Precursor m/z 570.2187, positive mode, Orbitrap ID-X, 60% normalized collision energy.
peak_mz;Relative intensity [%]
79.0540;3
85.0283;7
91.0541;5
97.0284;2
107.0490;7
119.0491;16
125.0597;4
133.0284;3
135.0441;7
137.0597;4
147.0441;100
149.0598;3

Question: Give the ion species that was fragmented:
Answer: [M+NH4]+
Question: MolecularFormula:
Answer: C26H32O13
Question: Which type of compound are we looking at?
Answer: Lignans, neolignans and related compounds > Lignan glycosides
Question: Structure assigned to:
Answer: Prinsepiol-4-O-Beta-D-Glucopyranoside
Question: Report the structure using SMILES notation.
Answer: COc1cc(C2OCC3(O)C(c4ccc(OC5OC(CO)C(O)C(O)C5O)c(OC)c4)OCC23O)ccc1O
Question: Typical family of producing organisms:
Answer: Caprifoliaceae
